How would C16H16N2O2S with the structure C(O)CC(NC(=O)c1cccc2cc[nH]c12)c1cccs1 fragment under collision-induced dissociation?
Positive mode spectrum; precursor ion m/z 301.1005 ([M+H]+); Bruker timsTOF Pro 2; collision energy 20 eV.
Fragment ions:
major (30-100%): [97.0111 [C5H5S+] 111.0267 [C6H7S+] 141.0373 [C7H9OS+]]
moderate (5-30%): [144.0449 [C9H6NO+] 284.0748 [C16H14NO2S+]]
minor (0-5%): [123.0268 [C7H7S+] 161.0711 [C9H9N2O+] 170.0605 [C11H8NO+] 217.0974 [C12H13N2O2+] 301.0996 [C16H17N2O2S+]]
